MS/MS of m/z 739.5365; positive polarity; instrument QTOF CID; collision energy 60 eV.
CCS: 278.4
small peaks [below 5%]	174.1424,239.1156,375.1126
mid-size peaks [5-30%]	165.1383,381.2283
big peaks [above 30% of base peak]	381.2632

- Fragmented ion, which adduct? [2M+Na]+
- Neutral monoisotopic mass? 358.2733
- Formula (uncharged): C21H34N4O
- Which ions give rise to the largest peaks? 381.2632 C21H34N4NaO+; 239.1156 C13H16N2NaO+
- Please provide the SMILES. N(Cc1ccccc1N1CCCCC1)C(=O)N1CCC(CN(C)CC)C1
